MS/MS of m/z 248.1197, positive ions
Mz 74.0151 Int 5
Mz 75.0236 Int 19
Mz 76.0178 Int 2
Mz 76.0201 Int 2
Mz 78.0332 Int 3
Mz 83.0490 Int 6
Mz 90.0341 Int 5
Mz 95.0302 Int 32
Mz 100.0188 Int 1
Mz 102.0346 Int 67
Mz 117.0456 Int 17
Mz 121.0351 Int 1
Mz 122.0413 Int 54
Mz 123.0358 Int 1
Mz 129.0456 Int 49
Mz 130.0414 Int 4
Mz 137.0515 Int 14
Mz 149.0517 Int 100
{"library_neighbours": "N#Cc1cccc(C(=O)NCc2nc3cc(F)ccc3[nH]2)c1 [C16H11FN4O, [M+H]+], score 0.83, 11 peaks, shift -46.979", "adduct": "[M+H-CH3OH]+", "candidate_formulas": "C14H18FN3O2 (+1.2 ppm), C11H19F2N3O3 (-2.9 ppm), C17H17N3O (+5.3 ppm), C14H21N3OS (-6.8 ppm), C12H17F4N3 (+10.0 ppm); 14 CHNOPSFCl formulas within 10 ppm", "formula": "C14H18FN3O2", "precursor_ion": "C13H15FN3O+", "fragments": "149.0517 C8H6FN2+; 137.0515 C7H6FN2+; 83.0490 C5H7O+", "smiles": "COC(C)(C)CC(=O)NCc1nc2c(F)cccc2[nH]1", "instrument": "Bruker timsTOF Pro 2", "collision_energy": "60 eV", "ccs": "157.1"}
